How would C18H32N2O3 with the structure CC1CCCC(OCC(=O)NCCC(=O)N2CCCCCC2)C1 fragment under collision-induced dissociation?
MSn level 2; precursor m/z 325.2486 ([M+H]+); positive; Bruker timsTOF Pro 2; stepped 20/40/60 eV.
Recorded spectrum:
| m/z | rel. int. | ion |
|---|---|---|
| 88.0398 | 7 | C3H6NO2+ |
| 97.1018 | 7 | C7H13+ |
| 100.1125 | 75 | C6H14N+ |
| 112.0398 | 8 | C5H6NO2+ |
| 126.0919 | 3 | C7H12NO+ |
| 130.0504 | 25 | C5H8NO3+ |
| 154.1235 | 36 | C9H16NO+ |
| 171.1494 | 3 | C9H19N2O+ |
| 226.1445 | 18 | C12H20NO3+ |
| 229.1552 | 100 | C11H21N2O3+ |
| 325.2491 | 88 | C18H33N2O3+ |
